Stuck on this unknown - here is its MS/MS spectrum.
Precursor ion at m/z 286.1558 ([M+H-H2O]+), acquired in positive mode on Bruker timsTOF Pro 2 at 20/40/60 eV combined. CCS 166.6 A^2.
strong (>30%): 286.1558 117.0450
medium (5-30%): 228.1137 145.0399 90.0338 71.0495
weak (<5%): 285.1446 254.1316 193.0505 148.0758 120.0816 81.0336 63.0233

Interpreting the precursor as [M+H-H2O]+ gives M = 286.1558 + 17.0033, i.e. 303.1591 Da.
The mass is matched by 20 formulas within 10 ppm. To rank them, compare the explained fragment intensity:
C16H21N3O3 +2.6 ppm, 99%
C14H26NO4P -2.8 ppm, 99%
C10H22N7O2P +6.0 ppm, 93%
Candidate C16H21N3O3 preferred (+2.6 ppm, RDBE 8); candidates such as C14H26NO4P achieve the same coverage only with more heteroatom kinds.
Fragments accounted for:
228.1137 C13H14N3O+, loss of C3H6O
145.0399 C8H5N2O+, loss of C8H15NO
117.0450 C7H5N2+, loss of C9H15NO2
90.0338 C6H4N+, loss of C10H16N2O2
71.0495 C4H7O+, loss of C12H13N3O
63.0233 C5H3+, loss of C11H17N3O2
The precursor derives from 6-[6-(methoxymethyl)-2,2-dimethylmorpholine-4-carbonyl]-2-methylpyridine-3-carbonitrile (C16H21N3O3), SMILES COCC1CN(C(=O)c2ccc(C#N)c(C)n2)CC(C)(C)O1.
